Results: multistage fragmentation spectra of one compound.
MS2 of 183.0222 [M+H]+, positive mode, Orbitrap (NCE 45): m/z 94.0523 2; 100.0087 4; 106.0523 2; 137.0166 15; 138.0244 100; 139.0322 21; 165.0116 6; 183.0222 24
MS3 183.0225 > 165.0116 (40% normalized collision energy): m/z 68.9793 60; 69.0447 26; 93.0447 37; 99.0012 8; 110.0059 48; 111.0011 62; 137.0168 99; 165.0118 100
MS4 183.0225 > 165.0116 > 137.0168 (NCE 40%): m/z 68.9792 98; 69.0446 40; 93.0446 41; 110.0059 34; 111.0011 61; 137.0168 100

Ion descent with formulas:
C7H7N2O2S+ -(H2O)-> C7H5N2OS+ -(CO)-> C6H5N2S+
Write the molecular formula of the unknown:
C7H6N2O2S
Compound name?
2-{imidazo[2,1-b][1,3]thiazol-3-yl}acetic acid
Give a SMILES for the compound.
c1sc2nccn2c1CC(=O)O
